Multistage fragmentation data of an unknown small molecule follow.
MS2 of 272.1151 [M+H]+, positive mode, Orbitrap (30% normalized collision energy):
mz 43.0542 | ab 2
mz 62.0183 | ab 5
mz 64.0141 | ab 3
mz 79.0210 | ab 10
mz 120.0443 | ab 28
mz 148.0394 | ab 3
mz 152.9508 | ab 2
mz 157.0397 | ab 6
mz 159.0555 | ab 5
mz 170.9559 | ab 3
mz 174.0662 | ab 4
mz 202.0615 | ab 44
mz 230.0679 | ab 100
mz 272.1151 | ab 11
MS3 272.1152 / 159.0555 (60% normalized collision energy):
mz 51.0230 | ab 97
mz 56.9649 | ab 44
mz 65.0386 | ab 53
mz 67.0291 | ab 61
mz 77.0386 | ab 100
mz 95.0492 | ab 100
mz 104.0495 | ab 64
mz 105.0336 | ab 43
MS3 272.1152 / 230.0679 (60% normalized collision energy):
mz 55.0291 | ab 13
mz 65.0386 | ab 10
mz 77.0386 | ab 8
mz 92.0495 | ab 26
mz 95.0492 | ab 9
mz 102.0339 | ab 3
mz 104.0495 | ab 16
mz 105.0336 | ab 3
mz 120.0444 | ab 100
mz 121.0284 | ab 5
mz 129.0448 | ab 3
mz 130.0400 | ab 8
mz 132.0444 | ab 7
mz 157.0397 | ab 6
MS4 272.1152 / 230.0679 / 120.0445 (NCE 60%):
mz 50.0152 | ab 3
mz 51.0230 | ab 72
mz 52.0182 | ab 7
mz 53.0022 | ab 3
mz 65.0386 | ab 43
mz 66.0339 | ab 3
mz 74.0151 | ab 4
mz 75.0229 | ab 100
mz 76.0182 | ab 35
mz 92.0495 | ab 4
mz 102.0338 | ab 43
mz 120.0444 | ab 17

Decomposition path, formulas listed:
C13H14N5O2+, minus C3H6 gives C10H8N5O2+
State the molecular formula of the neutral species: C13H13N5O2. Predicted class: Organoheterocyclic compounds / Triazolopyrimidines. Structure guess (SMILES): CCCOc1ccccc1-c1nc2[nH][nH]nc-2c(=O)n1. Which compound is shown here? Zaprinast.
